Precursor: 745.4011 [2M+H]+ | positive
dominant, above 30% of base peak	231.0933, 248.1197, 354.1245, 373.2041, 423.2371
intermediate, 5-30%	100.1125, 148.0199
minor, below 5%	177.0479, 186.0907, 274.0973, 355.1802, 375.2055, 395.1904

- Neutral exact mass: 372.1962
- Give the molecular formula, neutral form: C20H25FN4O2
- Molecular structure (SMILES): N#Cc1cc(C(=O)N2CCC(NC(=O)NC3CCCCC3)CC2)ccc1F
- Instrument: Bruker timsTOF Pro 2
- Collision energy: 20/40/60 eV combined
- Collision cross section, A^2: 268.3
